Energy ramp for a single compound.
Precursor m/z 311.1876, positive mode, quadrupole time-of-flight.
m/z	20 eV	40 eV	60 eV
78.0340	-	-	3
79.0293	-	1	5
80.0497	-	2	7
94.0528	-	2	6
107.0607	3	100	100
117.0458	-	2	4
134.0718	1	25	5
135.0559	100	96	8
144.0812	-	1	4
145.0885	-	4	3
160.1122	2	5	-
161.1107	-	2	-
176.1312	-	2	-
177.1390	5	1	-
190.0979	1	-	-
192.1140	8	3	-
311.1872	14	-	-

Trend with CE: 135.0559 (C7H7N2O+) dominant early, 107.0607 (C6H7N2+) dominant late.
Which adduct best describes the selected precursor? [M+H]+. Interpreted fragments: 135.0559 C7H7N2O+; 134.0718 C7H8N3+; 107.0607 C6H7N2+. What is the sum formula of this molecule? C18H22N4O. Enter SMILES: c1ccnc(CCC(=O)N2Cc3ccccc3N(C)CC2C)n1. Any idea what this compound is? 1-(1,3-dimethyl-2,3,4,5-tetrahydro-1H-1,4-benzodiazepin-4-yl)-3-(pyrimidin-2-yl)propan-1-one.
